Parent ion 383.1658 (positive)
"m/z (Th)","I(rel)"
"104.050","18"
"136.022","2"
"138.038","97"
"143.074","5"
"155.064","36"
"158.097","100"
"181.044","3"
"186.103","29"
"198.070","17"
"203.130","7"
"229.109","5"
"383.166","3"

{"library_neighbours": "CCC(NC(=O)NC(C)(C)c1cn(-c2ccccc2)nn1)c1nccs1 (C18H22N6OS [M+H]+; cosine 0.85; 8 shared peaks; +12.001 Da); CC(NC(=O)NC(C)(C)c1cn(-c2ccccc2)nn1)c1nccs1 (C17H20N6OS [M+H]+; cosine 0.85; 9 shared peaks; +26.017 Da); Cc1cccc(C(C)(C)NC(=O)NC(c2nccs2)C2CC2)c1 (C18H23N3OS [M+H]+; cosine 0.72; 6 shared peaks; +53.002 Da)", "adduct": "[M+H]+", "formula": "C19H22N6OS", "precursor_ion": "C19H23N6OS+", "groups": "urea, benzene ring, thiazole", "smiles": "CC(C)(NC(=O)NC(c1nccs1)C1CC1)c1cn(-c2ccccc2)nn1", "instrument": "Bruker timsTOF Pro 2", "collision_energy": "20 eV", "ccs": "193.3"}
